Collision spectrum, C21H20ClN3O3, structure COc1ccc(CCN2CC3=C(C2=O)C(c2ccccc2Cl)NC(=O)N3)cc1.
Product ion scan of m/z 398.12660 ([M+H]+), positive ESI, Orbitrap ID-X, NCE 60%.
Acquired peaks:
m/z 79.05390 intensité 152 (C6H7+)
m/z 91.05402 intensité 22 (C7H7+)
m/z 95.04880 intensité 36 (C6H7O+)
m/z 103.05386 intensité 130 (C8H7+)
m/z 105.06953 intensité 633 (C8H9+)
m/z 120.05662 intensité 86
m/z 135.08015 intensité 999 (C9H11O+)
m/z 213.12617 intensité 70
